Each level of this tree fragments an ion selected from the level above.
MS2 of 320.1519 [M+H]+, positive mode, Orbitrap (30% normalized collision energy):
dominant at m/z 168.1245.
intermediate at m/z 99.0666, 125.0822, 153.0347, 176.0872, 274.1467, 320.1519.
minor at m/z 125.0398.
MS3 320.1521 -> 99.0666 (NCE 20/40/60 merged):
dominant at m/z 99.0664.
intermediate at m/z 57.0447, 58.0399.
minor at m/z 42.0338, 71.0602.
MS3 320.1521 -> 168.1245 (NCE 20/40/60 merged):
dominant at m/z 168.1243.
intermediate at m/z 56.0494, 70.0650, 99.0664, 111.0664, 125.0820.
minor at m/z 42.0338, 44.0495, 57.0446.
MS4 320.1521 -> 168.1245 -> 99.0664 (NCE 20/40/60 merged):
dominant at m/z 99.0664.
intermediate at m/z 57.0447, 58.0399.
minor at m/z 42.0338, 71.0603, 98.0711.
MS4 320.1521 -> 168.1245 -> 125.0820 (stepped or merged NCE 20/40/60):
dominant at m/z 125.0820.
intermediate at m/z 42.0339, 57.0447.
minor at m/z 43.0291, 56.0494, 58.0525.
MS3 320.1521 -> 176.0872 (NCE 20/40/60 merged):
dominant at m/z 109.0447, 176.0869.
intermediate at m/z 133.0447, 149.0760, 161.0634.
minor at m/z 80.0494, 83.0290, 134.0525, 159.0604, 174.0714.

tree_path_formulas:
C15H19FN5O2+ -(C12H12FNO2)-> C3H7N4+
C15H19FN5O2+ -(C8H5FO2)-> C7H14N5+ -(C4H7N)-> C3H7N4+
C15H19FN5O2+ -(C8H5FO2)-> C7H14N5+ -(C2H5N)-> C5H9N4+
C15H19FN5O2+ -(C4H8N4O2)-> C11H11FN+
Provide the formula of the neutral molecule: C15H18FN5O2. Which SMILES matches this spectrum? Cn1cnnc1N1CCN(C(C(=O)O)c2ccc(F)cc2)CC1.
